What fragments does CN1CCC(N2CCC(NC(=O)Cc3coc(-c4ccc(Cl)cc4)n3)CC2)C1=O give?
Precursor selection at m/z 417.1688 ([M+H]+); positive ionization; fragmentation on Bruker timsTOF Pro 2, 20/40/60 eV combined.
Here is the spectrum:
dominant [> 30 %] at m/z 417.1705 [C21H26ClN4O3+].
intermediate [5–30 %] at m/z 99.0921 [C5H11N2+], 110.0968 [C7H12N+], 127.0872 [C6H11N2O+], 181.1342 [C10H17N2O+], 220.0166 [C11H7ClNO2+], 346.1326 [C18H21ClN3O2+].
minor [≤ 5 %] at m/z 137.0158, 179.1186 [C10H15N2O+], 198.1608 [C10H20N3O+], 219.0327 [C11H8ClN2O+], 289.0744 [C15H14ClN2O2+].
Ion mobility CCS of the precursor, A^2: 206.9
